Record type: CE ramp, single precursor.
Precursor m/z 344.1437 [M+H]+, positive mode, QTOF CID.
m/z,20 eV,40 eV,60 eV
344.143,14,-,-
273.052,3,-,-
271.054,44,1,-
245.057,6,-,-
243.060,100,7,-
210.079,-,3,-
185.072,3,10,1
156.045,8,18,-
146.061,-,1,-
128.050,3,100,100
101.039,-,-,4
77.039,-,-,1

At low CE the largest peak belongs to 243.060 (C13H11N2OS+); by high CE, 128.050 (C9H6N+) is largest.
Fragments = 271.054 C14H11N2O2S+, 243.060 C13H11N2OS+, 156.045 C10H6NO+, 128.050 C9H6N+
Formula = C18H21N3O2S
Smiles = CC(C)N(C)C(=O)C1CSCN1C(=O)c1ccc2ccccc2n1
